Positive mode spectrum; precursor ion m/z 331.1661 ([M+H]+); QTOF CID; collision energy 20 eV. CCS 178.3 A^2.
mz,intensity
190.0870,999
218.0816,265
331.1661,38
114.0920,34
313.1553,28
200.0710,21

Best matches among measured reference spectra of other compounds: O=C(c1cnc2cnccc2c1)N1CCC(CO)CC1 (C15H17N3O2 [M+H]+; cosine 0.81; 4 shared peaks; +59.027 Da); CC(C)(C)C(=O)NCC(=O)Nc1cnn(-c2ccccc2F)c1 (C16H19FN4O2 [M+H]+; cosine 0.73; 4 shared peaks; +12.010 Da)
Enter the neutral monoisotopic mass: 330.1580
Give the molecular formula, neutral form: C18H22N2O4
Neutral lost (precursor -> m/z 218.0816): C6H11NO
2D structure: CC(O)(CN1Cc2ccccc2C1=O)C(=O)N1CC(O)(C2CC2)C1
